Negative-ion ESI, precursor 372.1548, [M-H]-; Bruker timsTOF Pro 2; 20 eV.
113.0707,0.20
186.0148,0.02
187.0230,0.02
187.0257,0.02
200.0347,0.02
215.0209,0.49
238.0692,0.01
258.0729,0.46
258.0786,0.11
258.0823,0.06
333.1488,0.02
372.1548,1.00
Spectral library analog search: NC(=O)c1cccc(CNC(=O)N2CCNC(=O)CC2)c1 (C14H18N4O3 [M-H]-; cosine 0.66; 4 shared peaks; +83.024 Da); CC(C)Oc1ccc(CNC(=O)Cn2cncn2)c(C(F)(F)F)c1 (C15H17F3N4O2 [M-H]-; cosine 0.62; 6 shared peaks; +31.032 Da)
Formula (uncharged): C17H22F3N3O3
Main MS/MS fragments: 215.0209 C9H4F3NO2-; 113.0707 C5H9N2O-
Inferred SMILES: CC(C)Oc1ccc(CNC(=O)N2CCNC(=O)C2C)c(C(F)(F)F)c1
